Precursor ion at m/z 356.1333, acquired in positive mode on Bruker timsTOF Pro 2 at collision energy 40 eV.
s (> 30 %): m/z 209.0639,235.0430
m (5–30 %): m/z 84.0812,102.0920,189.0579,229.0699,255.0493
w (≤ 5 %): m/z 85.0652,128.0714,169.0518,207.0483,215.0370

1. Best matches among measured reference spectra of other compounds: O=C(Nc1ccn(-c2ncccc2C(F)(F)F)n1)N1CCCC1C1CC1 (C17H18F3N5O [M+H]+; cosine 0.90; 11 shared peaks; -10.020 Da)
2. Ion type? [M+H]+
3. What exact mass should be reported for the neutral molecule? 355.1256
4. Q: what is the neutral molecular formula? C15H16F3N5O2
5. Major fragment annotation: 255.0493 C10H6F3N4O+; 235.0430 C10H5F2N4O+; 229.0699 C9H8F3N4+; 128.0714 C6H10NO2+; 102.0920 C5H12NO+; 85.0652 C5H9O+; 84.0812 C5H10N+
6. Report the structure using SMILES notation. O=C(Nc1ccn(-c2ncccc2C(F)(F)F)n1)N1CCCC1CO
